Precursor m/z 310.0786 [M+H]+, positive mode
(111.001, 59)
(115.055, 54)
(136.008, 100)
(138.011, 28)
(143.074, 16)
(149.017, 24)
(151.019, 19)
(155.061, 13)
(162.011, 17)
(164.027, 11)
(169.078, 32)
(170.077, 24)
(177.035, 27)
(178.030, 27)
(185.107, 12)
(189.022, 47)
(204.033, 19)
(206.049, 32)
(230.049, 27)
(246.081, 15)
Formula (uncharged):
C14H16ClN3OS
What's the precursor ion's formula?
C14H17ClN3OS+
Major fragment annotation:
230.049 C12H9ClN3+; 206.049 C10H9ClN3+; 204.033 C10H7ClN3+; 189.022 C10H6ClN2+; 162.011 C7H4N3S+
Identify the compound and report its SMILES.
CC(CS(C)=O)Nc1ccc(-c2ccccc2Cl)nn1
Instrument:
Bruker timsTOF Pro 2
CE:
60 eV
Collision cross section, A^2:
171.6
